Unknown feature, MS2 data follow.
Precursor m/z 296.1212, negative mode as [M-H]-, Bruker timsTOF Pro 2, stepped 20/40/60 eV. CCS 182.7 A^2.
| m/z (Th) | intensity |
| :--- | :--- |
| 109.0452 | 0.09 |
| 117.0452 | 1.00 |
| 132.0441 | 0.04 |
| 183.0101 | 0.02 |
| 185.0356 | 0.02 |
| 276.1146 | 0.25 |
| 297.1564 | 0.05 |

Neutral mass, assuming [M-H]-: 296.1212 + 1.0073 = 297.1285 Da.
Accurate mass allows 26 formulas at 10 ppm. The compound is C17H16FN3O (+2.5 ppm, 11 rings plus double bonds).
Major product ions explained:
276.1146 C17H14N3O-, loss of hydrogen fluoride (FH)
132.0441 C8H6NO-, loss of C9H9FN2
117.0452 C7H5N2-, loss of C10H10FNO
109.0452 C7H6F-, loss of C10H9N3O
Each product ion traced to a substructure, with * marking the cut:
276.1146 *c1ccccc1CC(=O)NCCn1cnc2ccccc21
132.0441 *NC(=O)Cc1ccccc1*
117.0452 *n1cnc2ccccc21
109.0452 *Cc1ccccc1F
Match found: C17H16FN3O / O=C(Cc1ccccc1F)NCCn1cnc2ccccc21
